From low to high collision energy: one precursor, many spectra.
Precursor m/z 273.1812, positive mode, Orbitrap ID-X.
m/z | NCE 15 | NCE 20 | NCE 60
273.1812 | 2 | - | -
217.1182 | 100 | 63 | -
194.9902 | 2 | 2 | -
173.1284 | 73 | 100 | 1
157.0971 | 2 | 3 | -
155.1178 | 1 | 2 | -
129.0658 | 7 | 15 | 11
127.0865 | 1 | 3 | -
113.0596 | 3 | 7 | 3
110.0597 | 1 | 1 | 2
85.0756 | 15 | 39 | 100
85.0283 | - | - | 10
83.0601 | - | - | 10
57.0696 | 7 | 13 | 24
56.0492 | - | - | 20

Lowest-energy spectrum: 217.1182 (C9H17N2O4+) on top. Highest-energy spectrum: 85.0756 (C4H9N2+) on top.
{"adduct": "[M+H]+", "formula": "C13H24N2O4", "smiles": "C(C)OC(=O)CC1CN(C(=O)OC(C)(C)C)CCN1"}
